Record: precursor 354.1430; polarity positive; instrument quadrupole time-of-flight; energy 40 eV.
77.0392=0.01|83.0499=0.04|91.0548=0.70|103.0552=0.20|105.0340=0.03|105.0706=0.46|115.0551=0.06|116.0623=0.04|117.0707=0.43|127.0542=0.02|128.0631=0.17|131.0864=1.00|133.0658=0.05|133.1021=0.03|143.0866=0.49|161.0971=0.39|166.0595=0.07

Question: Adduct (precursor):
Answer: [M+H]+
Question: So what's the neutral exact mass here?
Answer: 353.1351
Question: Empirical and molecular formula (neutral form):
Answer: C17H18F3N3O2
Question: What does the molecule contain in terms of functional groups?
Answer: amide; benzene ring; pyrazole; trifluoromethyl
Question: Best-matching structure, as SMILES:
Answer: O=C(Nc1ccn(CC(F)(F)F)n1)C1(c2ccccc2)CCOCC1
